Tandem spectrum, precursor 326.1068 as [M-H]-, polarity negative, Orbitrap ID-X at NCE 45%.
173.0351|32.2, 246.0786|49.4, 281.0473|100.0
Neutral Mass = 327.1138
Formula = C18H18ClN3O
Rdbe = 11
Class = Quinolines and derivatives / Aminoquinolines and derivatives
Smiles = CCNCc1cc(Nc2ccnc3cc(Cl)ccc23)ccc1O
Name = desethylamodiaquine
